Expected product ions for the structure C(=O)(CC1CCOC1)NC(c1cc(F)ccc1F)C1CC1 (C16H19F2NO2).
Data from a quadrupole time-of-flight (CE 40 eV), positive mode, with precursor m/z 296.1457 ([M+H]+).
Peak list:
**STRONG, over 30%** 127.036 [C7H5F2+]; 167.067 [C10H9F2+]
**MEDIUM, 5 to 30%** 69.033 [C4H5O+]; 127.052; 149.075 [C10H10F+]
**WEAK, up to 5%** 95.048 [C6H7O+]; 119.031; 137.078; 165.048; 166.061 [C10H8F2+]; 168.060; 184.093 [C10H12F2N+]
CCS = 167.5
